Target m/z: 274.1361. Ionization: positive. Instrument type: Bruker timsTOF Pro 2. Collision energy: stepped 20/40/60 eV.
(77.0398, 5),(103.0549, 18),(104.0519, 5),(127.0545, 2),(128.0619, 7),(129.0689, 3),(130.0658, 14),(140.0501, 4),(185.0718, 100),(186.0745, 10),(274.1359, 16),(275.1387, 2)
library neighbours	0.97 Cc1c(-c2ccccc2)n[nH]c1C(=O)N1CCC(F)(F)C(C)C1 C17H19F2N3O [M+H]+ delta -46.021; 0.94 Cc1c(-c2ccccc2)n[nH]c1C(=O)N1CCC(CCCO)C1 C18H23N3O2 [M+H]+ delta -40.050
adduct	[M+H]+
candidate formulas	C14H21ClFNO (-2.7 ppm), C7H18ClF2N7 (+2.9 ppm), C15H16FN3O (+4.0 ppm); 15 CHNOPSFCl formulas within 10 ppm
formula	C15H16FN3O
smiles	c1cccc(-c2n[nH]c(C(=O)N3CC(CF)C3)c2C)c1
